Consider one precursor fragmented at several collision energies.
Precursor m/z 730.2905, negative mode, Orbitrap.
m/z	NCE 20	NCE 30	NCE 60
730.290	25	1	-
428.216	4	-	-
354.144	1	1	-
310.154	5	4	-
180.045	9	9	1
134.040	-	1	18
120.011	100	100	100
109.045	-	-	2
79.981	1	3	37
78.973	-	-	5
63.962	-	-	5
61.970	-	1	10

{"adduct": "[M-H]-", "fragments": "79.981 H2NO2S-, 61.970 NOS-", "formula": "C35H46FN5O9S", "smiles": "CC(C)(C)OC(=O)NC1CCCCCC=CC2CC2(C(=O)NS(=O)(=O)C2CC2)NC(=O)C2CC(OC(=O)N3Cc4cccc(F)c4C3)CN2C1=O", "name": "Danoprevir"}
